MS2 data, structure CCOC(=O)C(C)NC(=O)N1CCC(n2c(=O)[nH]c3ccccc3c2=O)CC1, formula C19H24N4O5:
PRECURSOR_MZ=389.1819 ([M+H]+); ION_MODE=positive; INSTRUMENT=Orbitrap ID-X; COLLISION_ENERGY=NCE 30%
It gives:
Mass	RA
110.0600	3
163.0502	16
201.0658	5
229.0972	7
230.0925	3
246.1235	13
272.1028	100
290.1135	6
